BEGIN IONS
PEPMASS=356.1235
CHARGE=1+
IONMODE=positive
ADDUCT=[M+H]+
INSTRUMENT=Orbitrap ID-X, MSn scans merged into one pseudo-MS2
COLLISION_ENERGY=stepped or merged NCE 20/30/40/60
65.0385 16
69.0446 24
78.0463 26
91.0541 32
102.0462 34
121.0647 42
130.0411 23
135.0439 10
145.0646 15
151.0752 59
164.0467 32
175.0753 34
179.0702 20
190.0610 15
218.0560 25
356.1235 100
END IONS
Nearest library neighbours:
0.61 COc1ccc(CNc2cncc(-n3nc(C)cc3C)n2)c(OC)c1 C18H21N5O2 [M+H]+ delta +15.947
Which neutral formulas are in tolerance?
C13H23ClF5NS (+0.7 ppm), C18H17N3O5 (-1.7 ppm), C18H23ClFNOS (-3.0 ppm), C12H22ClF4NO4 (-3.2 ppm), C13H20F3N3O3S (-4.3 ppm); 42 CHNOPSFCl formulas within 5 ppm
Determine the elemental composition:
C18H17N3O5
Fragment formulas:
151.0752 C9H11O2+; 121.0647 C8H9O+; 102.0462 C8H6+
Any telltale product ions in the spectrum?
135.0439 = methylenedioxybenzyl or methoxybenzoyl
Putative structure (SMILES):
n1c(C)noc1-c1cccn(CC(=O)c2cc(OC)ccc2OC)c1=O
